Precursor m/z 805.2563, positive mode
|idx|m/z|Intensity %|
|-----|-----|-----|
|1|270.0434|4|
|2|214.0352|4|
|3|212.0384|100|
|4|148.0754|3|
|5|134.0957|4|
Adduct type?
[2M+H]+
MolecularFormula:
C20H22N2O5S
Assigned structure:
CCNS(=O)(=O)c1ccc(C(=O)OCC(=O)N2CCCc3ccccc32)cc1
So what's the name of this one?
2-oxo-2-(1,2,3,4-tetrahydroquinolin-1-yl)ethyl 4-(ethylsulfamoyl)benzoate
MS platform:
Bruker timsTOF Pro 2
CE:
60 eV
CCS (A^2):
277.2
